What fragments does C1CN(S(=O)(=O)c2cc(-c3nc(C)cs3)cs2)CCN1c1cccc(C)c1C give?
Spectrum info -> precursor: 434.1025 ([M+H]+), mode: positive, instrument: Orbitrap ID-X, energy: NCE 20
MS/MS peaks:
434.103 ... 100 / 190.147 ... 27 / 189.139 ... 5 / 148.112 ... 13
